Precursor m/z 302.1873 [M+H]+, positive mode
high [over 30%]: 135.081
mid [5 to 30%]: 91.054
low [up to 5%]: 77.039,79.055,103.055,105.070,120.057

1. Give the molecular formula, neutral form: C17H23N3O2
2. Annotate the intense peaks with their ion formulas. 135.081 C9H11O+; 105.070 C8H9+; 91.054 C7H7+; 79.055 C6H7+
3. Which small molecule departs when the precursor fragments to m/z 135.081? C8H13N3O
4. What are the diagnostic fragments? 91.054 = benzyl/tropylium; 77.039 = phenyl
5. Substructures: methoxy; tertiary amine; benzene ring; piperidine
6. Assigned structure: C1CC(c2nc(C)no2)CCN1Cc1ccc(OC)cc1C
7. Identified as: 1-[(4-methoxy-2-methylphenyl)methyl]-4-(3-methyl-1,2,4-oxadiazol-5-yl)piperidine
8. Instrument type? Bruker timsTOF Pro 2
9. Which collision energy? stepped 20/40/60 eV
10. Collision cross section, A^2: 171.2
